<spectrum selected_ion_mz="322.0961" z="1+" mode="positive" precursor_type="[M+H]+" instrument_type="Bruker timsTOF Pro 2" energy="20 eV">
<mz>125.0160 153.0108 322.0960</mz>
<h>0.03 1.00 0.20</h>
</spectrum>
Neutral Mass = 321.0880
Formula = C15H16ClN3O3
Groups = amide; benzene ring; pyrazole; aryl chloride
Name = 3-chloro-2-methyl-N-[(3S,4S)-4-(1H-pyrazol-4-yloxy)oxolan-3-yl]benzamide
Smiles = c1(OC2COCC2NC(=O)c2cccc(Cl)c2C)cn[nH]c1
